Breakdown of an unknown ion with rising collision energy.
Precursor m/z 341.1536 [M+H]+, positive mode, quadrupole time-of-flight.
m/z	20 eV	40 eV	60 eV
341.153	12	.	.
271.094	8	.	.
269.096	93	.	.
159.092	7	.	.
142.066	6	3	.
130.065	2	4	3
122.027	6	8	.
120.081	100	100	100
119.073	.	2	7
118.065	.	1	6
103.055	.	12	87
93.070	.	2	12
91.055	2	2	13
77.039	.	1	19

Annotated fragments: 269.096 C12H17N2O3S+; 120.081 C8H10N+; 103.055 C8H7+; 93.070 C7H9+; 91.055 C7H7+; 77.039 C6H5+. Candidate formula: C16H24N2O4S. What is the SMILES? CCS(=O)(=O)NCC(=O)N1CC(c2ccccc2)OCC1(C)C. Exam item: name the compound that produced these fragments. N-[2-(5,5-dimethyl-2-phenylmorpholin-4-yl)-2-oxoethyl]ethane-1-sulfonamide.
